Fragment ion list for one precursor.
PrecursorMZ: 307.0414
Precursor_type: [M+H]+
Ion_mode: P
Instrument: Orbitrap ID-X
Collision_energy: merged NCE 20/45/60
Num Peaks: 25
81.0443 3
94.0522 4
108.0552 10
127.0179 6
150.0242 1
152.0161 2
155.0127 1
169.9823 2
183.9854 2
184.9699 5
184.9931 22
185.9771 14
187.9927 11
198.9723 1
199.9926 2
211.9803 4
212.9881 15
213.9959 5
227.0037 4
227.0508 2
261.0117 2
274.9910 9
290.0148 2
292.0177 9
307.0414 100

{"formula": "C13H11ClN4OS", "smiles": "COc1ccc(Cl)c2sc(NCc3ncccn3)nc12", "name": "7-chloro-4-methoxy-N-[(pyrimidin-2-yl)methyl]-1,3-benzothiazol-2-amine"}
